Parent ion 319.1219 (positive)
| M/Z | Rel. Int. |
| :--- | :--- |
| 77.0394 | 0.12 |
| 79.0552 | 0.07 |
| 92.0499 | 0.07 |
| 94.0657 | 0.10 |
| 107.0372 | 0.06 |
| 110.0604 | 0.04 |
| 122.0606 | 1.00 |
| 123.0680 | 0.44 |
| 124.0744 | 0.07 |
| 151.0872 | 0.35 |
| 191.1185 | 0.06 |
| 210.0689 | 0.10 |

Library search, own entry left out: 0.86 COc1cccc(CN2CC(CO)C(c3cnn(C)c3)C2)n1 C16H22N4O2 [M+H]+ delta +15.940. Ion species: [M+H]+. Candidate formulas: C17H19ClN2O2 (+3.5 ppm), C9H23ClN4O4S (+5.6 ppm), C8H23N4O5PS (+6.1 ppm); 59 CHNOPSFCl formulas within 10 ppm. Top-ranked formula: C17H19ClN2O2. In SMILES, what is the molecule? COc1cccc(CN2CCC(Oc3ccccc3Cl)C2)n1. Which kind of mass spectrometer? Bruker timsTOF Pro 2. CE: 40 eV. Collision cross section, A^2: 169.7.
